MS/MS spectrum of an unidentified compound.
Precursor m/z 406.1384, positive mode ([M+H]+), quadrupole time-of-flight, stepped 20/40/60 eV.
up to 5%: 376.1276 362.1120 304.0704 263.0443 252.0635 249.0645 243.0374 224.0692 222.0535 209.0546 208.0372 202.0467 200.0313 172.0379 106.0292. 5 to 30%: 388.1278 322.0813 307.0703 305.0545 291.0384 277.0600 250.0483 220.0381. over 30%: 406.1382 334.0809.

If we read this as [M+H]+, the neutral should be 406.1384 - 1.0073 = 405.1311 Da.
10 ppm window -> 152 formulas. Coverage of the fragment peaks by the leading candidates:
C17H28ClN3O2S2 -0.1 ppm, 100%
C14H23N5O7S -1.7 ppm, 100%
C16H24ClN3O7 +2.1 ppm, 100%
C15H24N3O8P +2.5 ppm, 100%
C20H18F3N3O3 +2.7 ppm, 100%
C20H18F3N3O3 or C14H23N5O7S? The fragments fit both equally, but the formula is C20H18F3N3O3 (+2.7 ppm, RDBE 12).
How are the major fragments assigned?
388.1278 C20H17F3N3O2+, loss of water (H2O)
362.1120 C18H15F3N3O2+, loss of C2H4O
334.0809 C16H11F3N3O2+, loss of C4H8O
322.0813 C15H11F3N3O2+, loss of C5H8O
307.0703 C15H10F3N2O2+, loss of C5H9NO
305.0545 C15H8F3N2O2+, loss of C5H11NO
291.0384 C14H6F3N2O2+, loss of C6H13NO
249.0645 C13H8F3N2+, loss of C7H11NO3
220.0381 C14H6NO2+, loss of C6H13F3N2O
Answer: C20H18F3N3O3, Cc1noc2nc(-c3cccc(C(F)(F)F)c3)cc(C(=O)N3CC(C(C)O)C3)c12
